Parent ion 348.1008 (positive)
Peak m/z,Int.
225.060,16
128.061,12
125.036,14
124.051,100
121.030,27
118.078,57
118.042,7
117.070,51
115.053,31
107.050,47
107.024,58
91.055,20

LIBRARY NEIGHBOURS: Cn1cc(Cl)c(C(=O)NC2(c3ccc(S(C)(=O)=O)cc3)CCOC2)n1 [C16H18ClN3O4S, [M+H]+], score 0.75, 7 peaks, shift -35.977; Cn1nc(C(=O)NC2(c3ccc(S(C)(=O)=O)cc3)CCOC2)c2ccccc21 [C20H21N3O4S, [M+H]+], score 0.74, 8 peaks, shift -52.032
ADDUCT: [M+H]+
FORMULA: C16H17N3O4S
SMILES: CS(=O)(=O)c1ccc(C2(NC(=O)c3cccnn3)CCOC2)cc1
NAME: N-[3-(4-methanesulfonylphenyl)oxolan-3-yl]pyridazine-3-carboxamide
INSTRUMENT: Bruker timsTOF Pro 2
COLLISION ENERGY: 40 eV
CCS: 243.9
